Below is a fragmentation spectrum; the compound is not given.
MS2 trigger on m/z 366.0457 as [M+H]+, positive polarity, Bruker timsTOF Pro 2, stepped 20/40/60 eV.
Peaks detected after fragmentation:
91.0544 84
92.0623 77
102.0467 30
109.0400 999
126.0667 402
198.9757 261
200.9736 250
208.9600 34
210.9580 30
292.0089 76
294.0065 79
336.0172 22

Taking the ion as [M+H]+, the neutral mass is 366.0457 - 1.0073 = 365.0384 Da.
Allowing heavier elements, C15H16BrN3O3 fits at +2.5 ppm (RDBE 9).
Consistent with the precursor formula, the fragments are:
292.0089 C12H11BrN3O+, loss of C3H6O2 (methyl acetate or propionic acid)
198.9757 C8H8BrO+, loss of C7H9N3O2
126.0667 C5H8N3O+, loss of C10H9BrO2
109.0400 C5H5N2O+, loss of C10H12BrNO2
91.0544 C7H7+, loss of C8H10BrN3O3; benzyl/tropylium
Result: methyl 3-(3-bromophenyl)-3-[(3-methyl-1H-pyrazol-5-yl)formamido]propanoate | C15H16BrN3O3 | COC(=O)CC(NC(=O)c1cc(C)n[nH]1)c1cccc(Br)c1
